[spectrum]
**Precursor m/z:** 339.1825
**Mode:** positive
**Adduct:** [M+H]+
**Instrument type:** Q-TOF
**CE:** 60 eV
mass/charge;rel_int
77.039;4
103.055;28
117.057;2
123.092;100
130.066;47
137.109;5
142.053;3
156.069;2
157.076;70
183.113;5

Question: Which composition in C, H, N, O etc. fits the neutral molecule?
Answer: C19H22N4O2
Question: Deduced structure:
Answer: Cc1nn(C)c(C)c1CCC(=O)OCc1ccc(-c2c[nH]cn2)cc1
